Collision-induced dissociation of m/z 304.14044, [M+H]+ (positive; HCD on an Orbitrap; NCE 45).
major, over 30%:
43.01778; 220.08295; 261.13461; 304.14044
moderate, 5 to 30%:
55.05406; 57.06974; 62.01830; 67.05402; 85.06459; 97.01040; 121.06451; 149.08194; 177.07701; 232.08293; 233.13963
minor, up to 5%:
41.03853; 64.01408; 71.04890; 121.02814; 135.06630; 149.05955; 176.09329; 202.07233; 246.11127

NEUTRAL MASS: 303.1331
PRECURSOR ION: C14H18N5O3+
FRAGMENTS: 220.08295 C9H10N5O2+, 85.06459 C5H9O+, 67.05402 C5H7+, 57.06974 C4H9+, 43.01778 C2H3O+
DIAGNOSTIC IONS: 57.06974 = butyl cation
FORMULA: C14H17N5O3
RDBE: 9
GROUPS: imidazole, pyrimidine
SMILES: Cc1cn2c3c(=O)[nH]c(=O)n(C)c3nc2n1CC1CCCO1
